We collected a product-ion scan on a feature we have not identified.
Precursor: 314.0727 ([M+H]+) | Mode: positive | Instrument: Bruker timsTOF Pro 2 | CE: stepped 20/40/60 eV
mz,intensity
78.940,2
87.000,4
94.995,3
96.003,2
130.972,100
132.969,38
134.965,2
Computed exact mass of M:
313.0652
What's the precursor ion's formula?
C13H17ClN3O2S+
Fragment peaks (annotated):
130.972 C5H4ClS+
What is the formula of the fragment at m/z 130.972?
C5H4ClS+
What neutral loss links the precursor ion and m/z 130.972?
C8H13N3O2
Which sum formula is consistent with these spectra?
C13H16ClN3O2S
Rings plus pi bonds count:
7
Contained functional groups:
amide; tertiary amine; thiophene; aryl chloride
Canonical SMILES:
Cc1cc(NC(=O)C(C)N(C)Cc2ccc(Cl)s2)on1
